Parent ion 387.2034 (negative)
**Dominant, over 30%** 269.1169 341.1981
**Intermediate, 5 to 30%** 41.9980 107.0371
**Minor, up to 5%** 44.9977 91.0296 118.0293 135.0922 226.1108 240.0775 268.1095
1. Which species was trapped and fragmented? [M+HCOO]-
2. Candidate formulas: C15H31FO7 (-0.5 ppm), C19H26N4O2 (-1.1 ppm), C12H23FN10O (+3.4 ppm), C13H32Cl2N6 (-4.0 ppm), C12H31FN6S2 (+4.8 ppm); 18 CHNOPSFCl formulas within 5 ppm
3. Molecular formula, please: C19H26N4O2
4. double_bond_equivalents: 9
5. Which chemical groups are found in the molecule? amide; tertiary amine; benzene ring; pyrazole
6. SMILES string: CN(C)CCOc1ccc(NC(=O)c2n[nH]c3c2CCCCC3)cc1
7. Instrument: Orbitrap ID-X
8. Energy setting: NCE 15/20/60 merged
